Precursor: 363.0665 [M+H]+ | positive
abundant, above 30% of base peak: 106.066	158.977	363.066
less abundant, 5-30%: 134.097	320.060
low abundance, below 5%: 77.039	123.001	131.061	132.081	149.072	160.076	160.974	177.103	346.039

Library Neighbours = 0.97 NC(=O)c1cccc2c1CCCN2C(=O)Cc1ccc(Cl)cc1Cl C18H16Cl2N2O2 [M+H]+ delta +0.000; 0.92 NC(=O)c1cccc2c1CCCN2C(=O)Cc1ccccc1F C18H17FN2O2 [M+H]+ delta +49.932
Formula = C18H16Cl2N2O2
Fragments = 320.060 C17H16Cl2NO+, 177.103 C10H13N2O+, 160.076 C10H10NO+, 158.977 C7H5Cl2+, 134.097 C9H12N+, 132.081 C9H10N+, 123.001 C7H4Cl+, 106.066 C7H8N+
Smiles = NC(=O)c1cccc2c1CCCN2C(=O)Cc1ccc(Cl)c(Cl)c1
Name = 1-[2-(3,4-dichlorophenyl)acetyl]-1,2,3,4-tetrahydroquinoline-5-carboxamide
Instrument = Bruker timsTOF Pro 2
Collision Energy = 20/40/60 eV combined
Ccs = 251.3
